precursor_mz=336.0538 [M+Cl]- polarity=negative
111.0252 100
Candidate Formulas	C15H15ClF3N (-0.4 ppm), C11H21Cl2NO4 (-1.2 ppm), C13H11F4N3O (+1.9 ppm), C11H8FN9O (+2.7 ppm), C9H13FN7O2P (-2.8 ppm); 23 CHNOPSFCl formulas within 5 ppm
Formula	C13H11F4N3O
Rdbe	8
Smiles	Fc1ccc(OCCNc2cc(C(F)(F)F)ncn2)cc1
Name	N-[2-(4-fluorophenoxy)ethyl]-6-(trifluoromethyl)pyrimidin-4-amine
Instrument	Orbitrap ID-X
Collision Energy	NCE 60%
